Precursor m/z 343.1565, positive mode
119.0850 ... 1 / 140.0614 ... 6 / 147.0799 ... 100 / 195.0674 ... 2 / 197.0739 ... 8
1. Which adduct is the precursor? [M+H]+
2. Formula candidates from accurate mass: C18H19FN4O2 (+0.1 ppm), C14H24F2O7 (+0.6 ppm), C20H23ClN2O (-2.0 ppm), C21H18N4O (+3.4 ppm); 29 CHNOPSFCl formulas within 5 ppm
3. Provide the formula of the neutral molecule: C18H19FN4O2
4. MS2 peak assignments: 147.0799 C10H11O+, 140.0614 C6H7FN3+
5. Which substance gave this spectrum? 1-(5-Fluoropyrimidin-2-yl)-4-(2,4,6-trimethylbenzoyl)piperazin-2-one
6. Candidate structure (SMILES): Cc1cc(C)c(C(=O)N2CCN(c3ncc(F)cn3)C(=O)C2)c(C)c1
7. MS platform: Orbitrap ID-X
8. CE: NCE 30
